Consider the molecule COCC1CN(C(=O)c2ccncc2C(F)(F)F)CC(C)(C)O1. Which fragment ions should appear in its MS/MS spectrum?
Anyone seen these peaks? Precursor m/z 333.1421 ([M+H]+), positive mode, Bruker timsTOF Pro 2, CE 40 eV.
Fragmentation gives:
148.038	999	C6H5F3N+
174.017	227	C7H3F3NO+
333.143	91	C15H20F3N2O3+
146.022	81	C6H3F3N+
158.119	51	C8H16NO2+
100.077	31	C5H10NO+
203.044	30	C8H6F3N2O+
84.082	24	C5H10N+
126.093	23	C7H12NO+
CCS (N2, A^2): 176.1
